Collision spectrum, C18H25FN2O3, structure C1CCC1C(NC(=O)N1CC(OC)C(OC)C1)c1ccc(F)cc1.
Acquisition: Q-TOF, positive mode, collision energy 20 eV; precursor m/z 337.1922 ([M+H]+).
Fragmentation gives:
(100.0761,10) [C5H10NO+] | (109.0451,29) [C7H6F+]
(132.1022,100) [C6H14NO2+] | (158.0815,31) [C7H12NO3+]
(163.0921,41) [C11H12F+] | (175.1080,21) [C7H15N2O3+]
(337.1925,29) [C18H26FN2O3+]
